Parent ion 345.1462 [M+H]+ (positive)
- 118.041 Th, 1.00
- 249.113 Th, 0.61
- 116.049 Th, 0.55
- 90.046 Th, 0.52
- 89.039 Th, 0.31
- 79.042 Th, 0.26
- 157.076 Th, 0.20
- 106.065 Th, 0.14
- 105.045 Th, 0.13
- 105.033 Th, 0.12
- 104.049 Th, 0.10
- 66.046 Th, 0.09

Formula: C19H16N6O
Fragments: 249.113 C15H13N4+, 118.041 C8H6O+, 116.049 C8H6N+, 90.046 C7H6+, 89.039 C7H5+
Name: 4-[(1H-pyrazol-1-yl)methyl]-N-[3-(pyridin-4-yl)-1H-pyrazol-5-yl]benzamide
Smiles: O=C(Nc1cc(-c2ccncc2)[nH]n1)c1ccc(Cn2cccn2)cc1
Instrument: Orbitrap ID-X
Collision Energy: 60% (normalized)
